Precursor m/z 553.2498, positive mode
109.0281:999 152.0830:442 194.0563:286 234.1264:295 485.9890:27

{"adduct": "[2M+H]+", "formula": "C13H16N4O3", "fragments": "152.0830 C7H10N3O+; 109.0281 C6H5O2+", "groups": "amide; piperidine; furan", "smiles": "Cc1cocc1C(=O)N1CCCC(c2nnc(N)o2)C1", "instrument": "Bruker timsTOF Pro 2", "collision_energy": "60 eV", "ccs": "224.5"}
